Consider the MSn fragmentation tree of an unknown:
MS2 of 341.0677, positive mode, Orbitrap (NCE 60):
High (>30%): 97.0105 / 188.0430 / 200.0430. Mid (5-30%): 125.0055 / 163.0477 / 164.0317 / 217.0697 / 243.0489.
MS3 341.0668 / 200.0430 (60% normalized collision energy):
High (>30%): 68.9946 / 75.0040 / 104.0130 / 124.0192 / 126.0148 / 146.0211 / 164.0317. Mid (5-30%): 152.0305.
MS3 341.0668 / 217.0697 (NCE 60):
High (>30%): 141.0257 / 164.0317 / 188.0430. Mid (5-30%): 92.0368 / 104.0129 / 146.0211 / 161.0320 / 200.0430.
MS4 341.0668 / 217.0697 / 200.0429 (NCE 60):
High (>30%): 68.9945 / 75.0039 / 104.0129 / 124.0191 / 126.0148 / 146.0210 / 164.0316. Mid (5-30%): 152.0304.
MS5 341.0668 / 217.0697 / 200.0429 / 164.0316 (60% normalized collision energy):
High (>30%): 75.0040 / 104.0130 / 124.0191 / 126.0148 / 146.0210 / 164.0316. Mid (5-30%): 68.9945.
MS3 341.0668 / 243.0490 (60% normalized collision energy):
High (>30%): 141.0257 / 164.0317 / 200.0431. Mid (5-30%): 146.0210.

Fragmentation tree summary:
C14H12F3N4OS+, minus C6H7NOS gives C8H5F3N3+
C14H12F3N4OS+, minus C6H4OS gives C8H8F3N4+, minus H3N gives C8H5F3N3+
C14H12F3N4OS+, minus C5H6S gives C9H6F3N4O+
{"adduct": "[M+H]+", "formula": "C14H11F3N4OS", "smiles": "N(Cc1nnc2cc(C(F)(F)F)ccn12)C(=O)Cc1ccsc1"}
